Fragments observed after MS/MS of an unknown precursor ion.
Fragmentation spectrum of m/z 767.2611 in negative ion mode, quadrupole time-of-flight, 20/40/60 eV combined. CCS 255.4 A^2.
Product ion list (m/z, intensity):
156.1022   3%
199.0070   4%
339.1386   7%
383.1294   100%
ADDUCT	[2M-H]-
FRAGMENTS	339.1386 C16H23N2O4S-, 199.0070 C8H7O4S-, 156.1022 C8H14NO2-
FORMULA	C17H24N2O6S
RDBE	7
SMILES	CCN(CC(=O)O)C1CCN(S(=O)(=O)c2ccc3c(c2)OCCO3)CC1
